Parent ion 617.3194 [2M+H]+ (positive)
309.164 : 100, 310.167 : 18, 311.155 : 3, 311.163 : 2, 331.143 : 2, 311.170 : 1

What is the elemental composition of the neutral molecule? C16H24N2O2S. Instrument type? Bruker timsTOF Pro 2. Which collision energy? 40 eV. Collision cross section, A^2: 242.0.
